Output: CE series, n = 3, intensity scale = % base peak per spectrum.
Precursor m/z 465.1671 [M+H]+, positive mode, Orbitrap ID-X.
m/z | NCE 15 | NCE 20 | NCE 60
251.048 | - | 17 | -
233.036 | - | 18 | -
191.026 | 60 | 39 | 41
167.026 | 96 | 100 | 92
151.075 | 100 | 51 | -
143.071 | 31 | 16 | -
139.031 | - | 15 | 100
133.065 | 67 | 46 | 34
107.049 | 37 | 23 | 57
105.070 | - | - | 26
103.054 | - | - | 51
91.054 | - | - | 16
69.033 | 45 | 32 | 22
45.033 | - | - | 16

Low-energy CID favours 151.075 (C9H11O2+), whereas high-energy CID favours 139.031 (C8H8Cl+).
FORMULA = C24H29ClO7
CLASS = Benzenoids / Benzene and substituted derivatives
SMILES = C1(c2ccc(Cl)c(Cc3ccc(OCCOC4CC4)cc3)c2)OC(CO)C(O)C(O)C1O
NAME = Bexagliflozin
